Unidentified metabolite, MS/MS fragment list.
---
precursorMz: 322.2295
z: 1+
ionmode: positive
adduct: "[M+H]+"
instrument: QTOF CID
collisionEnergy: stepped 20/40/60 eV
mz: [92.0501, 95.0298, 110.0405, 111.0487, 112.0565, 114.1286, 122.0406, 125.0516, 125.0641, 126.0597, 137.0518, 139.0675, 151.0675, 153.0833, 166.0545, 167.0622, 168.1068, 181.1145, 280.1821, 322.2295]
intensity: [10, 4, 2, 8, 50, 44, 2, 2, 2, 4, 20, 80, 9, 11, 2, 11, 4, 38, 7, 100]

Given [M+H]+, one obtains M = 322.2295 - 1.0073 = 321.2222 Da.
Formula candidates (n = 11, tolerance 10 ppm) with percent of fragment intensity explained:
C20H32ClN -0.3 ppm, 17%
C18H28FN3O +1.8 ppm, 98%
C21H27N3 +5.4 ppm, 20%
C11H25F2N9 +6.6 ppm, 38%
C13H31N5O2S +7.4 ppm, 71%
m/z 112.0565 cannot arise from C13H31N5O2S, but from C18H28FN3O it is readily C6H7FN+.
Assigned: C18H28FN3O; ppm error +1.8; rings + double bonds 6.
Explaining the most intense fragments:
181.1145 C10H14FN2+, loss of C8H15NO
167.0622 C8H8FN2O+, loss of C10H21N
153.0833 C8H10FN2+, loss of C10H19NO
151.0675 C8H8FN2+, loss of C10H21NO
139.0675 C7H8FN2+, loss of C11H21NO
137.0518 C7H6FN2+, loss of C11H23NO
114.1286 C7H16N+, loss of C11H13FN2O
112.0565 C6H7FN+, loss of C12H22N2O
111.0487 C6H6FN+, loss of C12H23N2O
Pieces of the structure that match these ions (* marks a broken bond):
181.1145 *CNc1cc(F)ccc1NC(C)C
167.0622 *Nc1ccc(F)cc1NCC(*)=O
139.0675 *CNc1cc(F)ccc1N*
137.0518 *CNc1cc(F)ccc1N*
Best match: CC(C)Nc1ccc(F)cc1NCC(=O)N1CCCCCCC1 [C18H28FN3O]
